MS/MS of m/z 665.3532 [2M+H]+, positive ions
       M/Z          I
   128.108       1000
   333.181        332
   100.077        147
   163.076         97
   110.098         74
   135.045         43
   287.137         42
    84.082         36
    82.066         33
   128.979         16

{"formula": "C18H24N2O4", "diagnostic_ions": "100.077 = methylene-morpholinium", "rdbe": "8", "smiles": "c1cc(CNC(=O)N2CCOC3(CCC3)C2)ccc1C(=O)OCC", "instrument": "Bruker timsTOF Pro 2", "collision_energy": "60 eV", "ccs": "259.2"}
